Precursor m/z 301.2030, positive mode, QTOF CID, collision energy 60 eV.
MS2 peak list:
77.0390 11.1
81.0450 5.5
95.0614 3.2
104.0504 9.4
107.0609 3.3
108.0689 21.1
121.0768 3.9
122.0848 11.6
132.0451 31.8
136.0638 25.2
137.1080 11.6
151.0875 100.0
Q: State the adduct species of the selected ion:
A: [M+H]+
Q: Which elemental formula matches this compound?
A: C17H24N4O
Q: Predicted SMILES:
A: c1ccc(NC(=O)c2cc(C(C)C)n(C)n2)c(CNCC)c1
